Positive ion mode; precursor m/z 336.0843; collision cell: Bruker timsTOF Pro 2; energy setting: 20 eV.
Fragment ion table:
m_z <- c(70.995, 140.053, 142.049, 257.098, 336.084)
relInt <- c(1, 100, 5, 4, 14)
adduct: [M+H]+
formula: C15H17N3O2S2
smiles: c1cc(C#N)cc(N(Cc2csc(CCC)n2)S(C)(=O)=O)c1
